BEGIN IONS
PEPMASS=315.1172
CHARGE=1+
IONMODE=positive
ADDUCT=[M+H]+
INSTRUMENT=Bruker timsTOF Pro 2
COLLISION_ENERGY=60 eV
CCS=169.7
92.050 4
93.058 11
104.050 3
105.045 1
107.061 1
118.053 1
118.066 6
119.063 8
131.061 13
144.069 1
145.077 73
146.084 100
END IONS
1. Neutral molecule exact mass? 314.1089
2. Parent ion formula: C17H19N2O2S+
3. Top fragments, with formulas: 146.084 C9H10N2+; 145.077 C9H9N2+; 131.061 C8H7N2+
4. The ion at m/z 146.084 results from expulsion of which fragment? C8H9O2S
5. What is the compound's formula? C17H18N2O2S
6. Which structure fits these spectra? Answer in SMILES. COCc1ccc(S(=O)Cc2cn3cccc(C)c3n2)cc1
7. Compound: 2-{[4-(methoxymethyl)benzenesulfinyl]methyl}-8-methylimidazo[1,2-a]pyridine
